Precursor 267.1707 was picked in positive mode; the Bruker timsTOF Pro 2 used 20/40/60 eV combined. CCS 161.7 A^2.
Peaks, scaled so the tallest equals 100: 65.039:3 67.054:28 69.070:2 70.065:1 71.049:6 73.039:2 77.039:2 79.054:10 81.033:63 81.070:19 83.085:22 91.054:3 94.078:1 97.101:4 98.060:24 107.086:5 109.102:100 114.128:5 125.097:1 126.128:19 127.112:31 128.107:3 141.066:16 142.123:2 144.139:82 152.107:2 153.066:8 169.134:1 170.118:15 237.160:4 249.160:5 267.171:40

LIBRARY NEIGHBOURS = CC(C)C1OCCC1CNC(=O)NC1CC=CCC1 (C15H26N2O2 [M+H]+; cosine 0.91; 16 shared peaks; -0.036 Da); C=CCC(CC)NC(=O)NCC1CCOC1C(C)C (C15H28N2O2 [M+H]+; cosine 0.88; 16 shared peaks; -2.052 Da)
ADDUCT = [M+H]+
NEUTRAL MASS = 266.1630
FORMULA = C14H22N2O3
GROUPS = urea; furan
SMILES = O1CCC(CNC(=O)NCc2ccoc2)C1C(C)C
